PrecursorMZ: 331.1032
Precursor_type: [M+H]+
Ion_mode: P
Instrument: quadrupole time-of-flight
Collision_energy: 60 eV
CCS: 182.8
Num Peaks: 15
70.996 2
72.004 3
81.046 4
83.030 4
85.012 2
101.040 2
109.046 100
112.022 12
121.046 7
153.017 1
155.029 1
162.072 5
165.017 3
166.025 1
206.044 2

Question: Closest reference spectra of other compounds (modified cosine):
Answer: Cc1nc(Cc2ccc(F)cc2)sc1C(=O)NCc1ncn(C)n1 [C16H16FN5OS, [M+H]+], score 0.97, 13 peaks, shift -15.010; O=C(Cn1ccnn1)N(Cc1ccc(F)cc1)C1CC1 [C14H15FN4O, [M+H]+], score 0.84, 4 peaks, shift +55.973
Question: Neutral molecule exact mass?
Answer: 330.0951
Question: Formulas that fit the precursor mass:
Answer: C14H18O9 (+2.5 ppm), C16H15FN4OS (+2.6 ppm), C18H16ClFN2O (+7.3 ppm), C9H16F2N4O7 (-8.4 ppm); 74 CHNOPSFCl formulas within 10 ppm
Question: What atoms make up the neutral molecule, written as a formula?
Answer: C16H15FN4OS
Question: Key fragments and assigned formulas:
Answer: 109.046 C7H6F+
Question: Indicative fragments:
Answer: 109.046 = fluorobenzyl
Question: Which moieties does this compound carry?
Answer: amide; benzene ring; pyrazole; thiazole; aryl fluoride
Question: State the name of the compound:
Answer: 2-[(4-fluorophenyl)methyl]-4-methyl-N-[(1H-pyrazol-3-yl)methyl]-1,3-thiazole-5-carboxamide
Question: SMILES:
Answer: Cc1nc(Cc2ccc(F)cc2)sc1C(=O)NCc1cc[nH]n1
